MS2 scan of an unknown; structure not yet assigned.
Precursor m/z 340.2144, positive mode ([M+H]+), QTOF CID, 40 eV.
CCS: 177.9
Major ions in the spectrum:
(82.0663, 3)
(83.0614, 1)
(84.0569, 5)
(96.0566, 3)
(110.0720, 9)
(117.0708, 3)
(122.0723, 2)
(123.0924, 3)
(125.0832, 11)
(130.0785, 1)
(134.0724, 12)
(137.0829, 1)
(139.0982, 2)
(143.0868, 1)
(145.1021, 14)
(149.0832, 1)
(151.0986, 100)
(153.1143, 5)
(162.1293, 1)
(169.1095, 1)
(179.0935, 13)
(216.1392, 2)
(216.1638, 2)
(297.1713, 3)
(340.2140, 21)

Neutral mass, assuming [M+H]+: 340.2144 - 1.0073 = 339.2071 Da.
Mass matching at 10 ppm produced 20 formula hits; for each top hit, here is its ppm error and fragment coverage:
C16H26FN5O2 +0.2 ppm, 100%
C19H25N5O +3.6 ppm, 100%
C16H29N5OS -6.4 ppm, 99%
Tie-break: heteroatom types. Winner C19H25N5O (+3.6 ppm, RDBE 10); runner-up C16H26FN5O2 needs more element kinds.
Given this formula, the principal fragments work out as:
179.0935 C8H11N4O+, loss of C11H15N
151.0986 C7H11N4+, loss of C12H15NO
145.1021 C11H13+, loss of C8H13N5O
134.0724 C7H8N3+, loss of C12H18N2O
125.0832 C5H9N4+, loss of C14H17NO
Give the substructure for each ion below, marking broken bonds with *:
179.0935 *C(=O)C1Cn2c(C)nnc2CN1C
151.0986 *C1Cn2c(C)nnc2CN1C
145.1021 *CC1(C)Cc2ccccc2C1
125.0832 *N(C)Cc1nnc(C)n1*
Note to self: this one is Cc1nnc2n1CC(C(=O)NCC1(C)Cc3ccccc3C1)N(C)C2, C19H25N5O.
Mirror-image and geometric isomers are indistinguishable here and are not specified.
